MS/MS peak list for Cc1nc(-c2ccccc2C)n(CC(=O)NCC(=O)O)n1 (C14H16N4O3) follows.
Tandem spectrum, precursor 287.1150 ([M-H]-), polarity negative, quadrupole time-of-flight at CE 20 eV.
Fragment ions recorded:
strong (>30%): 186.1035 [C11H12N3-] 287.1147 [C14H15N4O3-] 172.0879 [C10H10N3-]
medium (5-30%): 212.0825 [C12H10N3O-] 243.1251 [C13H15N4O-] 74.0244 [C2H4NO2-] 184.0877 [C11H10N3-]
weak (<5%): 171.0802 116.0504
